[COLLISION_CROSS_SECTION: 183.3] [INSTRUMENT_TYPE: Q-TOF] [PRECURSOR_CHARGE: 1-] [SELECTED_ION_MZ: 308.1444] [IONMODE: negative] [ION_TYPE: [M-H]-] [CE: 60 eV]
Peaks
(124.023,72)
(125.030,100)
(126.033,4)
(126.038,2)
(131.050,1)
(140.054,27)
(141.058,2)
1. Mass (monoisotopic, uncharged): 309.1511
2. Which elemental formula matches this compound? C15H23N3O2S
3. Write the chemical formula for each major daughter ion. 140.054 C7H10NS-, 125.030 C6H7NS-, 124.023 C6H6NS-
4. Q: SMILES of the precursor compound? CC(NC(=O)C1CCCC(=O)N1)c1nc(C(C)(C)C)cs1
